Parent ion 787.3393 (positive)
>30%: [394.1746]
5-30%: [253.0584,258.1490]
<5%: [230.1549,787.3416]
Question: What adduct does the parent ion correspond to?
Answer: [2M+H]+
Question: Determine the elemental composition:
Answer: C20H22F3N3O2
Question: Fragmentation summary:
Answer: 258.1490 C16H20NO2+; 253.0584 C12H8F3N2O+
Question: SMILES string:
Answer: O=C(c1ccc(Cn2ccc(C(F)(F)F)n2)cc1)N1CCC2(CO)CCCC12
Question: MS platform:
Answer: Bruker timsTOF Pro 2
Question: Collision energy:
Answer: stepped 20/40/60 eV
Question: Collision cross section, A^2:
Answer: 261.6
